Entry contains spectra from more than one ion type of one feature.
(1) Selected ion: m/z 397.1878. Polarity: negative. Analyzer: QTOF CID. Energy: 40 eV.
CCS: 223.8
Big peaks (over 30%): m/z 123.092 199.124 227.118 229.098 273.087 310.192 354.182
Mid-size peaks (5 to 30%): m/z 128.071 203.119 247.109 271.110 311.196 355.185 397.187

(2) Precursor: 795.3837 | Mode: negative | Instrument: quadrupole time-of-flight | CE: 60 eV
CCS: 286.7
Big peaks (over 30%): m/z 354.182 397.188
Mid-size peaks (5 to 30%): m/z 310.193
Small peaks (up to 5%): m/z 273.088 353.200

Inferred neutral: 398.1951 from 397.1878 as [M-H]-; 398.1955 from 795.3837 as [2M-H]-
Q: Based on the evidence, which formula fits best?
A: C21H26N4O4
Q: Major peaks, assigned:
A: from the [M-H]- precursor, 273.087 C14H13N2O4-, 247.109 C13H15N2O3-, 229.098 C13H13N2O2-, 227.118 C14H15N2O-, 123.092 C7H11N2-
Q: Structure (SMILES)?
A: CC(C)(C)c1cc(C(=O)Nc2ccc(C(=O)N3CCC(C(=O)O)CC3)cc2)[nH]n1
